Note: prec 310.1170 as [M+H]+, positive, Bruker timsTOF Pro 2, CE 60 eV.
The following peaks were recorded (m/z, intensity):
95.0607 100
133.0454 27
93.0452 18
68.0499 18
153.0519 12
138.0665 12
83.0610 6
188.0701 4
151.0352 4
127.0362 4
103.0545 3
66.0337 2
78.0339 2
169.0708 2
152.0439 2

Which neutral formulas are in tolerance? C12H24ClN3S2 (-1.0 ppm), C15H14F3N3O (+2.7 ppm), C9H16F5N3O3 (-4.7 ppm), C11H20ClF4NO2 (-6.9 ppm); 40 CHNOPSFCl formulas within 10 ppm. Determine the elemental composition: C15H14F3N3O. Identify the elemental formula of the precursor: C15H15F3N3O+. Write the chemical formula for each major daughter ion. 188.0701 C9H9F3N+; 151.0352 C9H5F2+; 138.0665 C6H8N3O+; 133.0454 C9H6F+; 103.0545 C8H7+; 95.0607 C5H7N2+; 93.0452 C5H5N2+. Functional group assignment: amide, benzene ring, trifluoromethyl. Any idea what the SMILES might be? c1nc(C)cnc1C(=O)NC(C)c1cccc(C(F)(F)F)c1.
